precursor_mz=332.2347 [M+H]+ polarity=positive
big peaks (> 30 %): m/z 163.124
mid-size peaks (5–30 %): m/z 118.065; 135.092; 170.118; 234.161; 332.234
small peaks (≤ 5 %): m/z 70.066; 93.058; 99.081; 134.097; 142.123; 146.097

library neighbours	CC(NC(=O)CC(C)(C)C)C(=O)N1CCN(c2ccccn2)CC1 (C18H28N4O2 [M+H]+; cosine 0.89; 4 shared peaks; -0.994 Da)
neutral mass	331.2260
candidate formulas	C18H34ClNO2 (-1.2 ppm), C19H29N3O2 (+4.4 ppm), C14H30ClN7 (+6.9 ppm), C16H30F5N (-7.3 ppm); 13 CHNOPSFCl formulas within 10 ppm
formula	C19H29N3O2
fragments	234.161 C13H20N3O+, 170.118 C9H16NO2+, 163.124 C10H15N2+, 142.123 C8H16NO+, 135.092 C8H11N2+, 118.065 C8H8N+, 70.066 C4H8N+
diagnostic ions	70.066 = pyrrolinium (proline/pyrrolidine immonium)
smiles	CC(NC(=O)CC(C)(C)C)C(=O)N1CCC(Nc2ccccc2)C1
instrument	Bruker timsTOF Pro 2
collision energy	stepped 20/40/60 eV
